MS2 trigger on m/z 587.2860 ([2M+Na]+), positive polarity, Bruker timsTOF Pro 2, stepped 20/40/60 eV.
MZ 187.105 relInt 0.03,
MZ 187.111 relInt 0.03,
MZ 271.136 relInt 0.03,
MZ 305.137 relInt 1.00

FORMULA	C16H18N4O
PRECURSOR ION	C32H36N8NaO2+
FRAGMENTS	305.137 C16H18N4NaO+
SMILES	CC1(C)CCc2nnc(COc3ccc(C#N)cc3)n2C1
NAME	4-({6,6-dimethyl-5H,6H,7H,8H-[1,2,4]triazolo[4,3-a]pyridin-3-yl}methoxy)benzonitrile
